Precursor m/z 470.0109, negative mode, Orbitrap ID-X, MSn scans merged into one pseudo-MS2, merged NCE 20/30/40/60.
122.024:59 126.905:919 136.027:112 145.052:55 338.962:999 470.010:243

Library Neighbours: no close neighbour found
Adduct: [M]-
Formula: C19H13IN5O2+
Fragments: 145.052 C7H5N4-, 126.905 I-, 122.024 C6H4NO2-
Name: Iodonitrotetrazolium
Smiles: O=[N+]([O-])c1ccc(-[n+]2nc(-c3ccccc3)nn2-c2ccc(I)cc2)cc1
